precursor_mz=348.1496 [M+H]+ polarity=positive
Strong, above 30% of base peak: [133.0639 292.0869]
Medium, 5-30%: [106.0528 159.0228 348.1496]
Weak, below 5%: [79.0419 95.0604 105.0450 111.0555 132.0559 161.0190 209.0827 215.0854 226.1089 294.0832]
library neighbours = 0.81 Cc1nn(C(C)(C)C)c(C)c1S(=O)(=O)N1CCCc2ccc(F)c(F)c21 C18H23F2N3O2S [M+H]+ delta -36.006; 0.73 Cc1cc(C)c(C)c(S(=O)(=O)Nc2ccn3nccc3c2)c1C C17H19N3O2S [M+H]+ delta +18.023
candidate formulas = C13H28ClFNO4P (-1.5 ppm), C16H21N5O2S (+2.1 ppm), C15H25NO6S (+5.9 ppm); 65 CHNOPSFCl formulas within 10 ppm
formula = C16H21N5O2S
fragments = 292.0869 C12H14N5O2S+; 215.0854 C9H15N2O2S+
neutral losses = C4H8 (butene) to 292.0869
smiles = Cc1nn(C(C)(C)C)c(C)c1S(=O)(=O)Nc1cccc2[nH]cnc12
instrument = Bruker timsTOF Pro 2
collision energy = stepped 20/40/60 eV
ccs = 186.4
